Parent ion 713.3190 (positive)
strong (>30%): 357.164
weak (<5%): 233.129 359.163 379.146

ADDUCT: [2M+H]+
NEUTRAL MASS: 356.1558
FORMULA: C20H24N2O2S
GROUPS: amide; lactam; benzene ring; thiophene
SMILES: CC(Cc1ccsc1)N(C)C(=O)c1ccc(CN2CCCC2=O)cc1
NAME: N-methyl-4-[(2-oxopyrrolidin-1-yl)methyl]-N-[1-(thiophen-3-yl)propan-2-yl]benzamide
INSTRUMENT: Bruker timsTOF Pro 2
COLLISION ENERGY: 20 eV
CCS: 259.1
